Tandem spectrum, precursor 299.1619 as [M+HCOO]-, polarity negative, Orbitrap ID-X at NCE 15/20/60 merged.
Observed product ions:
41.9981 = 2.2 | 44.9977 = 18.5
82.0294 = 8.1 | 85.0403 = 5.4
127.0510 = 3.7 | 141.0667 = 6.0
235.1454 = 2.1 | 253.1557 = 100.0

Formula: C13H22N2O3
Fragments: 253.1557 C13H21N2O3-, 141.0667 C6H9N2O2-, 127.0510 C5H7N2O2-, 85.0403 C3H5N2O-, 82.0294 C4H4NO-
Neutral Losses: CH2O2 (formic acid from the adduct) to 253.1557
Diagnostic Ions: 41.9981 = cyanate
Smiles: CC1CCCC(O)(CNC(=O)C2CCC(=O)N2)C1
